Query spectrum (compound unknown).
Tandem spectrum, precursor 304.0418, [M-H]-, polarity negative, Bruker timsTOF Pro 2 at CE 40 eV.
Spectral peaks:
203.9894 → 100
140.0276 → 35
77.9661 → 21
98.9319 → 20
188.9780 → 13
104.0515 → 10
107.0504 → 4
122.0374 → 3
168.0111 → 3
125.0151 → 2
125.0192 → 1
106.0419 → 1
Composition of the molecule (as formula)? C12H16ClNO4S
Anyone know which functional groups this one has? carboxylic acid; sulfonamide; benzene ring; aryl chloride
Resolved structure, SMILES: Cc1cccc(S(=O)(=O)NC(C(=O)O)C(C)C)c1Cl
